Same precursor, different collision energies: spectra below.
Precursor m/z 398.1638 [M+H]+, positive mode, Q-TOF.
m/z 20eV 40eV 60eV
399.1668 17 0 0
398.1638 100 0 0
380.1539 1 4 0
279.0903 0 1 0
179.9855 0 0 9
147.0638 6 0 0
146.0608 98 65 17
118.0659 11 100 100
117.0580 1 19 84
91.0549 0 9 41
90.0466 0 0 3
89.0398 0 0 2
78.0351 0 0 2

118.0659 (C8H8N+) becomes the base peak at high energy, while 398.1638 (C22H25ClN3O2+) holds that role at low energy.
1. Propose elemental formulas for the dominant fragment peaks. 146.0608 C9H8NO+; 118.0659 C8H8N+; 117.0580 C8H7N+
2. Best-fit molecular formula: C22H24ClN3O2
3. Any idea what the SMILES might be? c1cccc(C2(C(=O)Nc3ccc(C(=O)N4CCCCC4C)c(Cl)c3)CC2)n1
